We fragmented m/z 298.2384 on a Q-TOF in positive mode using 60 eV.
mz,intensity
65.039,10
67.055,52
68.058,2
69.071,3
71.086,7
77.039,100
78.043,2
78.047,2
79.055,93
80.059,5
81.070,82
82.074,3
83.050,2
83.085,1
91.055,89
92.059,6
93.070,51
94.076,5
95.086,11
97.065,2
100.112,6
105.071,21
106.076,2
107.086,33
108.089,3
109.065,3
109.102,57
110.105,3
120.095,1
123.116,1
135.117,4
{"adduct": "[M+H]+", "formula": "C17H31NO3", "smiles": "CCC(CC)(CNC1CCC2(CCOCC2)CC1)C(=O)O"}
